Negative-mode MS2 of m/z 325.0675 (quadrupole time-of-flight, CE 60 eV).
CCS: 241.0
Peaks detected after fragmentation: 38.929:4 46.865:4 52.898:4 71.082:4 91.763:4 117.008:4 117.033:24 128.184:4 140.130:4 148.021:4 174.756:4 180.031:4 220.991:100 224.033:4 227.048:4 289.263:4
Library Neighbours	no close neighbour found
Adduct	[M-H]-
Neutral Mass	326.0746
Formula	C14H13ClF2N4O
Fragments	148.021 C8H3FNO-
Groups	amide; benzene ring; piperidine; aryl fluoride; aryl chloride
Smiles	O=C(c1ccc(F)c(Cl)c1F)N1CCCCC1c1nc[nH]n1
